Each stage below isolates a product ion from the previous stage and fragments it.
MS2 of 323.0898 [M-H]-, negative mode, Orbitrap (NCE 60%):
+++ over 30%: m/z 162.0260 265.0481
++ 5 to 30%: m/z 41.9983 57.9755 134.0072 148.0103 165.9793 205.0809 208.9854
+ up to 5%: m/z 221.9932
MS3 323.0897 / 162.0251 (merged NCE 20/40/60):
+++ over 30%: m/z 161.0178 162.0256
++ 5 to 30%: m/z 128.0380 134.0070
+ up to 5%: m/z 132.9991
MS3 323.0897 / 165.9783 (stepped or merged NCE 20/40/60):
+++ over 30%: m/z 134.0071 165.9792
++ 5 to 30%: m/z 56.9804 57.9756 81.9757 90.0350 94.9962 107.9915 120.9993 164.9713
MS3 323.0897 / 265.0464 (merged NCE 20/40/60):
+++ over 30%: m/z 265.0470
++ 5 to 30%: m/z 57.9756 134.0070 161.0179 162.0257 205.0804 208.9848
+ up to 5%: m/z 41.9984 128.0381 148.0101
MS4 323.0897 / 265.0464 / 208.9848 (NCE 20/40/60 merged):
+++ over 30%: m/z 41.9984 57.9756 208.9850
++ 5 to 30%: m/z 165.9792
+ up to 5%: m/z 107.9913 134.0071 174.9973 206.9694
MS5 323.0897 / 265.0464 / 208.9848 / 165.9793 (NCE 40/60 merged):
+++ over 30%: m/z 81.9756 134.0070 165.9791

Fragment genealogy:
C15H19N2O2S2-, minus C3H6O gives C12H13N2OS2-, minus C4H8 gives C8H5N2OS2-, minus CHNO gives C7H4NS2-
{"formula": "C15H20N2O2S2", "smiles": "c1(=S)[nH]c2sc3c(c2c(=O)n1CC(C)C)CC(C)(C)OC3"}
